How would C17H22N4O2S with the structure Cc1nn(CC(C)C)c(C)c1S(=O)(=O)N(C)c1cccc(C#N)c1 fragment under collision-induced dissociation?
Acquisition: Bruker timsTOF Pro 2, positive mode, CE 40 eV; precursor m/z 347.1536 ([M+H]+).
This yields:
95.0609:93[C5H7N2+] 96.0689:607[C5H8N2+] 109.0768:264[C6H9N2+] 111.0564:59 131.0613:125[C8H7N2+] 132.0689:216[C8H8N2+] 137.1081:89[C8H13N2+] 141.0128:41[C5H5N2OS+] 152.1318:999[C9H16N2+] 159.0232:549 161.0189:32 291.0913:125[C13H15N4O2S+]
